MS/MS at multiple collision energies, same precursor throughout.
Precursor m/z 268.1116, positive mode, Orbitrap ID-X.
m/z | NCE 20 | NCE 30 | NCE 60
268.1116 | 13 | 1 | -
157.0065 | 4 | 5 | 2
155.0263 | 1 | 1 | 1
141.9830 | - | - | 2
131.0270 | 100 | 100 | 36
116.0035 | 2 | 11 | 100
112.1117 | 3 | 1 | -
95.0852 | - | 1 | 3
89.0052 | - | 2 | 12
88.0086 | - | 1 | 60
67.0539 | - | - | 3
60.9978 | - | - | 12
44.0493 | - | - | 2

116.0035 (C3H4N2OS+) becomes the base peak at high energy, while 131.0270 (C4H7N2OS+) holds that role at low energy.
Which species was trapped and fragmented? [M+H]+. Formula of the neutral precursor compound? C12H17N3O2S. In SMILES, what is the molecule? COc1cnc(NC(=O)NCC2CC=CCC2)s1. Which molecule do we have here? 1-[(cyclohex-3-en-1-yl)methyl]-3-(5-methoxy-1,3-thiazol-2-yl)urea.
